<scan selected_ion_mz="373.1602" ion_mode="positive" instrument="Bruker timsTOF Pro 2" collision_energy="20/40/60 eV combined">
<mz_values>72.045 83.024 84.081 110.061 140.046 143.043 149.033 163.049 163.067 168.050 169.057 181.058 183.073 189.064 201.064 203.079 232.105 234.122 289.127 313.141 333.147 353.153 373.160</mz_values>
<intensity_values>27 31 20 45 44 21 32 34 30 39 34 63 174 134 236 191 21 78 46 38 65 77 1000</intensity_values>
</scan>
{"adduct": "[M+H]+", "formula": "C15H19F3N6O2", "smiles": "Cc1noc(CNC(=O)N(C)CC2CCc3nc(C(F)(F)F)cn3C2)n1"}
